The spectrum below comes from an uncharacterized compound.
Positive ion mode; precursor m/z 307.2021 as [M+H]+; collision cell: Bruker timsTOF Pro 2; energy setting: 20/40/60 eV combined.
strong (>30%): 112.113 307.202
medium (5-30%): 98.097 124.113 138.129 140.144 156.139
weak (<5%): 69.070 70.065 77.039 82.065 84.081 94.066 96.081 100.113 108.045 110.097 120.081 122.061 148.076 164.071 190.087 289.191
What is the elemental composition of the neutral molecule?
C17H26N2O3
What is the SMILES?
CC(=O)Nc1ccc(OCC(O)CN2CCC(C)CC2)cc1
Name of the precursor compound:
N-{4-[2-hydroxy-3-(4-methylpiperidin-1-yl)propoxy]phenyl}acetamide
